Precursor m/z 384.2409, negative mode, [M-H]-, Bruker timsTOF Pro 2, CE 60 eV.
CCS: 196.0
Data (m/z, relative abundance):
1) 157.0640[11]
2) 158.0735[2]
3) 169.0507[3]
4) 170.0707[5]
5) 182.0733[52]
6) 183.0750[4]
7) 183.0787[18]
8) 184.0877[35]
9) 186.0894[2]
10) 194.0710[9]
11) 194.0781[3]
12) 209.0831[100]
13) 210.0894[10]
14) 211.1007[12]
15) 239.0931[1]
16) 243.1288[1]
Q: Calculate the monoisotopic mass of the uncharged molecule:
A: 385.2478
Q: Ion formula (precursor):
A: C21H30N5O2-
Q: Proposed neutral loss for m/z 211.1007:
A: C9H19NO2
Q: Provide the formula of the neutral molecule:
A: C21H31N5O2
Q: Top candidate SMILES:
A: CCC(C(=O)N1CC(OC)CC1c1nc(-c2cccnc2)c[nH]1)N(CC)CC
Q: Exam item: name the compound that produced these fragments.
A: 2-(diethylamino)-1-{4-methoxy-2-[4-(pyridin-3-yl)-1H-imidazol-2-yl]pyrrolidin-1-yl}butan-1-one
